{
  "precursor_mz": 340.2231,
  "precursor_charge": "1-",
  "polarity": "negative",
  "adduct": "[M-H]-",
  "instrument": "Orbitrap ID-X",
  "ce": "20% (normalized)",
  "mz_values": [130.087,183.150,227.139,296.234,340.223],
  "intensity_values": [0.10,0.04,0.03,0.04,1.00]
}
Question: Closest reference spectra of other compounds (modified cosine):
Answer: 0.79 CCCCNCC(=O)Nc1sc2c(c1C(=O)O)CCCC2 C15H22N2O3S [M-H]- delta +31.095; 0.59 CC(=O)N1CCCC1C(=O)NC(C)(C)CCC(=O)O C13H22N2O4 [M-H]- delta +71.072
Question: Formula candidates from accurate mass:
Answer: C12H32ClN7O2 (-0.7 ppm), C17H31N3O4 (-3.2 ppm), C15H30F3N3O2 (+4.0 ppm), C13H27N9O2 (+4.7 ppm); 10 CHNOPSFCl formulas within 5 ppm
Question: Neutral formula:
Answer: C17H31N3O4
Question: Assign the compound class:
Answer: Carboxylic acids and derivatives / Amino acids, peptides, and analogues
Question: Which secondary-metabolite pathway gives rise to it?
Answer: Amino acids and Peptides / Small peptides / Dipeptides
Question: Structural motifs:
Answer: carboxylic acid, amide, primary amine, pyrrolidine
Question: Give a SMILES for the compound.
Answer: CCC(C)C(N)C(=O)N1CCCC1C(=O)NC(C(=O)O)C(C)CC
Question: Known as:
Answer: diprotin A
Question: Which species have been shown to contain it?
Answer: Bacillus cereus
